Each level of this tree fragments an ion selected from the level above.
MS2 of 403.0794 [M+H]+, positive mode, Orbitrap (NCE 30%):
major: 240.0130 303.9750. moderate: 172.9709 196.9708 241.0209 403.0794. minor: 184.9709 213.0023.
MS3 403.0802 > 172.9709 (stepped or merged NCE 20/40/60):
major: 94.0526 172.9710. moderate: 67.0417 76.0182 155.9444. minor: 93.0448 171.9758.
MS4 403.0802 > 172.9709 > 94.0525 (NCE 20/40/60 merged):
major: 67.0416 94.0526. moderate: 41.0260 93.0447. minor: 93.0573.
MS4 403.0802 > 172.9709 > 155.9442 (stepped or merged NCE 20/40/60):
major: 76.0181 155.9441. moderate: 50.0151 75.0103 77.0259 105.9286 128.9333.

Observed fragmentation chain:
C15H24BrN4O2S+ -(C10H18N2O2S)-> C5H6BrN2+ -(Br)-> C5H6N2+
C15H24BrN4O2S+ -(C10H18N2O2S)-> C5H6BrN2+ -(H3N)-> C5H3BrN+
From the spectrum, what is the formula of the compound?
C15H23BrN4O2S
Connectivity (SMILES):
c1nc(N2CCN(S(=O)(=O)N3CCC(C)CC3)CC2)ccc1Br
What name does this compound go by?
1-(5-bromopyridin-2-yl)-4-[(4-methylpiperidin-1-yl)sulfonyl]piperazine
